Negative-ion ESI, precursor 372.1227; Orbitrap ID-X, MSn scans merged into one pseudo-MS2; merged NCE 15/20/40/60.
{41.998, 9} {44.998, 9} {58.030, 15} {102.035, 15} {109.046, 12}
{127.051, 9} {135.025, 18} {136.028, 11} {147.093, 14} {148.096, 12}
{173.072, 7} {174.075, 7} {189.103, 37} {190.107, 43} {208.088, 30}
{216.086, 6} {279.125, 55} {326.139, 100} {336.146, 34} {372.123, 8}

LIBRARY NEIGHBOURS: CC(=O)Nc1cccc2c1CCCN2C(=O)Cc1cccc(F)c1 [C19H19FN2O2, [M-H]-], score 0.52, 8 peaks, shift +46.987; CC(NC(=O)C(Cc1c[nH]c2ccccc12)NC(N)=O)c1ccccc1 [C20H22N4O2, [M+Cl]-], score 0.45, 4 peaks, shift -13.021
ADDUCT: [M+Cl]-
FORMULA: C18H19N5O2
NEUTRAL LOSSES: ClH (hydrogen chloride) to 336.146
GROUPS: amide; urea; benzene ring; pyrazole
SMILES: CNC(=O)NCCC(=O)Nc1ccc(-n2ncc3ccccc32)cc1
